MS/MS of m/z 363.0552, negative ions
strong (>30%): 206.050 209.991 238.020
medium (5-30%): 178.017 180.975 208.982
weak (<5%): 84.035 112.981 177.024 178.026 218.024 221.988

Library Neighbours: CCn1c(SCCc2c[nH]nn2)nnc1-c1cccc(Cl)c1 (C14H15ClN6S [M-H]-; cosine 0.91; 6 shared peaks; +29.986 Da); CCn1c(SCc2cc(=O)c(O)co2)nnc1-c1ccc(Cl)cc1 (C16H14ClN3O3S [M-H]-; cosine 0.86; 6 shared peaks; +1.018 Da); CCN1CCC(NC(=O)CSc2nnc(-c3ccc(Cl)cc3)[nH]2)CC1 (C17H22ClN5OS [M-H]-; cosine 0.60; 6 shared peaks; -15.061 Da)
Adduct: [M-H]-
Formula: C13H13ClN8OS
Fragments: 238.020 C10H9ClN3S-, 209.991 C8H5ClN3S-, 206.050 C10H9ClN3-
Groups: amide; thioether; benzene ring; aryl chloride
Smiles: CCn1c(SCC(=O)Nc2nnn[nH]2)nnc1-c1cccc(Cl)c1
Instrument: Bruker timsTOF Pro 2
Collision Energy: 60 eV
Ccs: 178.6
